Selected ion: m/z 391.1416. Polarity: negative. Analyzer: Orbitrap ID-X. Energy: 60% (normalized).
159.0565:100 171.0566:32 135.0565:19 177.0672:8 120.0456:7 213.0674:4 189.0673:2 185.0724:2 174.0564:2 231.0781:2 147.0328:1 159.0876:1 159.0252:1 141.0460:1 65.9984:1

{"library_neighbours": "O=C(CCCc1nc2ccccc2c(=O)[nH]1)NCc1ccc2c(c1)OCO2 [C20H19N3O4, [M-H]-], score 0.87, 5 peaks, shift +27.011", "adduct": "[M-H]-", "candidate_formulas": "C18H29FO4S2 (-0.6 ppm), C21H20N4O4 (+1.1 ppm), C17H28O8S (-4.1 ppm); 68 CHNOPSFCl formulas within 5 ppm", "formula": "C21H20N4O4", "precursor_ion": "C21H19N4O4-", "fragments": "213.0674 C12H9N2O2-; 177.0672 C9H9N2O2-; 171.0566 C10H7N2O-; 159.0565 C9H7N2O-; 135.0565 C7H7N2O-; 120.0456 C7H6NO-", "rdbe": "14", "smiles": "CN1C(=O)COc2cc(NC(=O)CCCc3nc(=O)c4ccccc4[nH]3)ccc21"}
